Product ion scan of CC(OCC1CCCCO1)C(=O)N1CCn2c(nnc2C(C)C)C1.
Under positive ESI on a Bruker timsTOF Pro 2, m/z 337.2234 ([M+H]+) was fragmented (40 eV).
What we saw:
79.055:8[C6H7+] 81.070:33[C6H9+] 99.081:15[C6H11O+] 112.087:2[C5H10N3+] 124.088:15[C6H10N3+] 138.104:6[C7H12N3+] 150.105:3[C8H12N3+] 165.114:59[C8H13N4+] 167.130:100[C8H15N4+] 193.108:3[C9H13N4O+] 193.145:12[C10H17N4+] 195.125:3[C9H15N4O+] 221.140:12[C11H17N4O+] 239.151:29[C11H19N4O2+] 337.224:29[C17H29N4O3+]
CCS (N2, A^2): 177.2
